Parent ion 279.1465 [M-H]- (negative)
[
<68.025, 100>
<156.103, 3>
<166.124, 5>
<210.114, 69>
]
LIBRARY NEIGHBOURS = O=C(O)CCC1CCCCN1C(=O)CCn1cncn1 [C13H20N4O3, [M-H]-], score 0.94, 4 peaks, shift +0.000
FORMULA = C13H20N4O3
FRAGMENTS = 210.114 C11H16NO3-, 166.124 C10H16NO-, 68.025 C2H2N3-
RDBE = 6
GROUPS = carboxylic acid; amide; piperidine
SMILES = O=C(O)CCC1CCCN(C(=O)CCn2cncn2)C1
INSTRUMENT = Orbitrap ID-X
COLLISION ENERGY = NCE 30
